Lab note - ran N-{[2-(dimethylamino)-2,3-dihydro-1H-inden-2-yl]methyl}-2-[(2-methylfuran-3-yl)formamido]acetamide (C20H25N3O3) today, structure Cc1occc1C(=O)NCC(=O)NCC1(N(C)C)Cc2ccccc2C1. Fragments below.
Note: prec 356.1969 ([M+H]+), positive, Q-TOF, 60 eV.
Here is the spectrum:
strong: m/z 109.029 128.063 129.071
medium: m/z 127.055
Ion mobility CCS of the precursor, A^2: 183.4
